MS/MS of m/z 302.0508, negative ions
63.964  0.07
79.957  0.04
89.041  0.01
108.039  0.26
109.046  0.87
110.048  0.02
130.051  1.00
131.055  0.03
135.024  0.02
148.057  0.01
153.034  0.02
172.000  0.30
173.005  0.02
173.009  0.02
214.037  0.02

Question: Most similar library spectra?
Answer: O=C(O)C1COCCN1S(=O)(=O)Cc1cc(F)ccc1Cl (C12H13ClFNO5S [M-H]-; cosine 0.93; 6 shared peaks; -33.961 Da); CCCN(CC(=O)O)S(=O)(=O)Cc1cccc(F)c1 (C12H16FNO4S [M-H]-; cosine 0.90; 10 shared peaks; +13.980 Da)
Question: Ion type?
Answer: [M-H]-
Question: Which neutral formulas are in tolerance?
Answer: C12H14FNO5S (+1.3 ppm), C9H12F3NO7 (+4.9 ppm), C10H20Cl2NO3P (+7.6 ppm), C12H9N5O5 (-7.6 ppm); 52 CHNOPSFCl formulas within 10 ppm
Question: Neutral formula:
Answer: C12H14FNO5S
Question: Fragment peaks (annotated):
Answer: 172.000 C7H5FO2S-; 130.051 C5H8NO3-; 109.046 C7H6F-; 108.039 C7H5F-; 79.957 O3S-; 63.964 O2S-
Question: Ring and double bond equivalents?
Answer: 6
Question: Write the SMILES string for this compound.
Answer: O=C(O)C1COCCN1S(=O)(=O)Cc1cccc(F)c1
Question: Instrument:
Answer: Bruker timsTOF Pro 2
Question: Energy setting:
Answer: 40 eV
Question: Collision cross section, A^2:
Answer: 162.1
